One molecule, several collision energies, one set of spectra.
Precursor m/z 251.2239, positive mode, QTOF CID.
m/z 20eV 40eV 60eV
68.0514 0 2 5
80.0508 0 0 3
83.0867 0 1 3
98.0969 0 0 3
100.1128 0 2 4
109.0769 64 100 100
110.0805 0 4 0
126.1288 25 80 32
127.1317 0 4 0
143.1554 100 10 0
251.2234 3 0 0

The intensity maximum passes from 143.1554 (C8H19N2+) at low energy to 109.0769 (C6H9N2+) at high energy.
Ionization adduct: [M+H]+
Major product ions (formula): 143.1554 C8H19N2+, 126.1288 C8H16N+, 109.0769 C6H9N2+
Molecular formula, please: C14H26N4
Structure, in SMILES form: Cc1n[nH]c(C)c1CNCCN1CCCC(C)C1
